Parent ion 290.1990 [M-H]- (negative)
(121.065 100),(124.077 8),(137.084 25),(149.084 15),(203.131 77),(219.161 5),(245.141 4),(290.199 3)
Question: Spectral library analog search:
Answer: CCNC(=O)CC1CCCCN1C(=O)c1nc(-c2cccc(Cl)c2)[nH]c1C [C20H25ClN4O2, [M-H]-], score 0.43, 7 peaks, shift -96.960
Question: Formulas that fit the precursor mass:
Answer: C15H25N5O (+1.3 ppm), C12H26FN5O2 (-2.7 ppm), C15H33NS2 (+2.9 ppm); 6 CHNOPSFCl formulas within 10 ppm
Question: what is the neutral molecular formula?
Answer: C15H25N5O
Question: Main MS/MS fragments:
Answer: 245.141 C13H17N4O-, 219.161 C12H19N4-, 203.131 C11H15N4-, 149.084 C7H9N4-, 137.084 C6H9N4-, 124.077 C7H10NO-, 121.065 C8H9O-
Question: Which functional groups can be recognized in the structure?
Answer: amide; tertiary amine; piperidine
Question: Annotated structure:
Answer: CCNC(=O)CC1CCCCN1Cc1nc(C2CC2)n[nH]1
Question: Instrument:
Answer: Bruker timsTOF Pro 2
Question: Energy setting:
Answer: 40 eV
Question: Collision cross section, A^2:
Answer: 172.5
